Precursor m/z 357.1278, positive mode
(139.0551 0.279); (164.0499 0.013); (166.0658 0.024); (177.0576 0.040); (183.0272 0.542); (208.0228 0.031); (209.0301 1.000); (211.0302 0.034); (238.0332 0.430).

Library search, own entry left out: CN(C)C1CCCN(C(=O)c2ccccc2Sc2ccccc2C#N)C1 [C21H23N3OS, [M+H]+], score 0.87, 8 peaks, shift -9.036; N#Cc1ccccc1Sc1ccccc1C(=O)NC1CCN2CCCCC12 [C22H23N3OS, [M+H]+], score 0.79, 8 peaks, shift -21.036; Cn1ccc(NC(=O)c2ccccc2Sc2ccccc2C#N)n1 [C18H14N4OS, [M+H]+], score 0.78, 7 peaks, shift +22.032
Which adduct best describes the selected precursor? [M+H]+
Formulas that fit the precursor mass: C15H23ClF2O5 (+0.9 ppm), C19H20N2O3S (+3.0 ppm), C14H24ClF2N2O2P (-7.5 ppm); 98 CHNOPSFCl formulas within 10 ppm
Formula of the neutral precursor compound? C19H20N2O3S
Can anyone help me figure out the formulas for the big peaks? 238.0332 C14H8NOS+, 209.0301 C13H7NS+, 183.0272 C12H7S+
Please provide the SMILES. COCC(C)(O)CNC(=O)c1ccccc1Sc1ccccc1C#N
Instrument: Bruker timsTOF Pro 2
Collision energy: 60 eV
CCS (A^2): 179.6
